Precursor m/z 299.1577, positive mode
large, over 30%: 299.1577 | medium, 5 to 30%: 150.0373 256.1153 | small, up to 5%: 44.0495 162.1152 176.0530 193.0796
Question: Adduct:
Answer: [M+H]+
Question: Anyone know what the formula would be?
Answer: C18H22N2S
Question: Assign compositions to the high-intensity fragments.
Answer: 256.1153 C16H18NS+, 193.0796 C10H13N2S+, 150.0373 C8H8NS+
Question: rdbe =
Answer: 9
Question: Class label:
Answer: Diazinanes / Piperazines
Question: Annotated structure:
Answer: Cc1ccc(Sc2ccccc2N2CCNCC2)c(C)c1
Question: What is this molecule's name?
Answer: Vortioxetine
Question: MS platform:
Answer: Orbitrap ID-X
Question: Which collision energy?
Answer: 20% (normalized)
